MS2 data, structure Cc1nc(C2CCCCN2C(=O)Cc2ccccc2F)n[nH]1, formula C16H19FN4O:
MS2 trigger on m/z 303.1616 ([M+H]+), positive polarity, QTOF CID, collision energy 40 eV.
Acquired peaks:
Abundant [over 30%]: 84.056, 84.081, 109.046, 150.104, 167.130
Low abundance [up to 5%]: 83.030, 96.056, 98.072, 122.072, 138.103
